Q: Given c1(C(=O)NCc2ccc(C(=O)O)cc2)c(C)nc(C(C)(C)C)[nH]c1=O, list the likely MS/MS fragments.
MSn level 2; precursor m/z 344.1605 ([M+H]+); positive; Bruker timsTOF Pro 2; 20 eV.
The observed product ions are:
110.024 3
134.061 2 C8H8NO+
135.045 6 C8H7O2+
193.098 100 C10H13N2O2+
326.151 7 C18H20N3O3+
344.161 51 C18H22N3O4+
